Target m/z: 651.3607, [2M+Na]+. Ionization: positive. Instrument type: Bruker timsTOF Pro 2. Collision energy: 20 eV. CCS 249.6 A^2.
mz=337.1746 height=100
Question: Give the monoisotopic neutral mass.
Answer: 314.1855
Question: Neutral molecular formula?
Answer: C16H22N6O
